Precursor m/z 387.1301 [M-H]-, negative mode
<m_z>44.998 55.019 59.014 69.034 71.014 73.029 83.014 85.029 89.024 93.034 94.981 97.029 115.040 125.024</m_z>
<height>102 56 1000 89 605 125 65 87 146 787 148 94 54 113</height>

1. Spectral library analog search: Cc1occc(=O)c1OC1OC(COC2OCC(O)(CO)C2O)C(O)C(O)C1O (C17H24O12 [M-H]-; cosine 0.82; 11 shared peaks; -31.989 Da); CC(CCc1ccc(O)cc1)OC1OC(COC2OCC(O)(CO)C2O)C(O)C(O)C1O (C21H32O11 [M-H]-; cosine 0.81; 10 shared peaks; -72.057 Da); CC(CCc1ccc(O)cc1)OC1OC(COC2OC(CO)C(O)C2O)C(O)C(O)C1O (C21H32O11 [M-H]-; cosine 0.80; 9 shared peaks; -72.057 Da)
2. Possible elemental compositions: C13H20F4N4O5 (+1.0 ppm), C17H24O10 (+1.1 ppm), C18H28O5S2 (-1.1 ppm), C14H22ClFN8S (+3.4 ppm); 62 CHNOPSFCl formulas within 5 ppm
3. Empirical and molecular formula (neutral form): C17H24O10
4. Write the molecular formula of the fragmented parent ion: C17H23O10-
5. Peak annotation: 93.034 C6H5O-; 89.024 C3H5O3-; 73.029 C3H5O2-; 71.014 C3H3O2-; 59.014 C2H3O2-
6. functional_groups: alcohol, glycoside, benzene ring
7. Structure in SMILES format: OCC1(O)COC(OCC2OC(Oc3ccccc3)C(O)C(O)C2O)C1O
8. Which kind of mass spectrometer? Orbitrap ID-X
9. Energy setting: NCE 60%
